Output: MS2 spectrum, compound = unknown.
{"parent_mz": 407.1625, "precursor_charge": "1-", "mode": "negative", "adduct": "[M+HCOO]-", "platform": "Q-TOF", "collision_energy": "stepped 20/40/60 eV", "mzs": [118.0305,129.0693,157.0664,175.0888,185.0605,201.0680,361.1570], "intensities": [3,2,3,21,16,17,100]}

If [M+HCOO]- is correct, the neutral compound is 407.1625 - 44.9982 = 362.1643 Da.
Taking C22H22N2O3 from the 72 candidates at 10 ppm (+3.5 ppm error, RDBE 13).
Sub-formulas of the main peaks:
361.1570 C22H21N2O3-, loss of formic acid from the adduct (CH2O2)
201.0680 C11H9N2O2-, loss of C12H14O3
185.0605 C12H9O2-, loss of C11H14N2O3
175.0888 C10H11N2O-, loss of C13H12O4
118.0305 C7H4NO-, loss of C16H19NO4
Cleavage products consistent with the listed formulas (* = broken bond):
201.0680 *C(=O)Nc1cccc(C(=O)NC2CC2)c1
185.0605 *C(=O)Cc1coc2c(C)c(C)ccc12
175.0888 *Nc1cccc(C(=O)NC2CC2)c1
Formula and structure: C22H22N2O3; Cc1ccc2c(CC(=O)Nc3cccc(C(=O)NC4CC4)c3)coc2c1C
